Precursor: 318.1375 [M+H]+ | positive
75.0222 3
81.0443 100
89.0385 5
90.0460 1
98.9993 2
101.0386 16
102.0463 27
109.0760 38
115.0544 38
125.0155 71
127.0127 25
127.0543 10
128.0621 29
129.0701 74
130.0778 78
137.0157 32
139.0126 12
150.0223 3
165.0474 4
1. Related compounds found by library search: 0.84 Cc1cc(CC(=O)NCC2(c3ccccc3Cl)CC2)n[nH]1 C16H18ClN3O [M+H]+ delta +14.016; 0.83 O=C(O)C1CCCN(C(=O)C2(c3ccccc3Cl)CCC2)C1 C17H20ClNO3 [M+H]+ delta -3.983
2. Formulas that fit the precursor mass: C17H20ClN3O (+2.3 ppm), C9H18F3N5O4 (-2.7 ppm), C7H21ClFN9S (-3.5 ppm), C12H20FN5O2S (-6.2 ppm), C18H15N5O (+8.1 ppm); 42 CHNOPSFCl formulas within 10 ppm
3. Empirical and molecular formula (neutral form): C17H20ClN3O
4. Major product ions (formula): 130.0778 C10H10+; 129.0701 C10H9+; 125.0155 C7H6Cl+; 115.0544 C9H7+; 81.0443 C4H5N2+
5. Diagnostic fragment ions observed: 125.0155 = chlorobenzyl
6. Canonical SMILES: c1cc(CNC(=O)C2(c3cccc(Cl)c3)CCC2)nn1CC
7. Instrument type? Bruker timsTOF Pro 2
8. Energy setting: 60 eV
9. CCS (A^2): 175.9
